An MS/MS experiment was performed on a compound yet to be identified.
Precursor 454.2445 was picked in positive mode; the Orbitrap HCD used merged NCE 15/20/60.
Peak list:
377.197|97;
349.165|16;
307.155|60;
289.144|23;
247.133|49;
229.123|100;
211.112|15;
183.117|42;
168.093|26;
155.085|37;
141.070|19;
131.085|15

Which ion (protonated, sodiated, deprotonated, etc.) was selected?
[M+NH4]+
Identify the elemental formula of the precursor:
C23H36NO8+
Formula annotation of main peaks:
377.197 C21H29O6+, 307.155 C17H23O5+, 229.123 C15H17O2+
Which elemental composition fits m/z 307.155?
C17H23O5+
Provide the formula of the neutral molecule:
C23H32O8
What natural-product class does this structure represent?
Terpenoids > Sesquiterpenoids
In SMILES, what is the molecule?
C=C1C(=O)OC2CC(COC(=O)C(C)C)=C(C(C)CCCOC(C)=O)C(OC(C)=O)C12
